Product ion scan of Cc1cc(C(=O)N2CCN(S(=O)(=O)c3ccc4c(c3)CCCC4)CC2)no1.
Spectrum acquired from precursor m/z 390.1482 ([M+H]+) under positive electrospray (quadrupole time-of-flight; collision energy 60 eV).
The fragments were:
{"peak_list": [[83.061,6,"C4H7N2+"],[84.068,6,"C4H8N2+"],[91.054,100,"C7H7+"],[95.061,4,"C5H7N2+"],[103.055,6,"C8H7+"],[110.024,3,"C5H4NO2+"],[115.055,13,"C9H7+"],[116.063,30,"C9H8+"],[124.087,3,"C6H10N3+"],[128.062,4],[129.070,19,"C10H9+"],[131.086,33,"C10H11+"],[152.082,2,"C7H10N3O+"],[163.050,2,"C8H7N2O2+"]]}
